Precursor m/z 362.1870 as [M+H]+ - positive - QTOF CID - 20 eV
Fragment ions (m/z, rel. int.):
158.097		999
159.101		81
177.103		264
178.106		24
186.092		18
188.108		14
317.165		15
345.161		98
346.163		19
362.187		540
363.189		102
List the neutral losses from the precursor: H3N (ammonia) to 345.161
What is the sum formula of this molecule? C22H23N3O2
Structure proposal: CCn1cc(CC(=O)N2CCc3c(cccc3C(N)=O)C2)c2ccccc21
